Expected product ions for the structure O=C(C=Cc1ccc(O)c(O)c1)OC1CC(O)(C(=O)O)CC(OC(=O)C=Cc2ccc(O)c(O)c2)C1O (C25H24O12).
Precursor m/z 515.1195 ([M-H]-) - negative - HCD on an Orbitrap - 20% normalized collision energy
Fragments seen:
179.0350/12.4; 191.0560/16.4; 353.0856/100.0
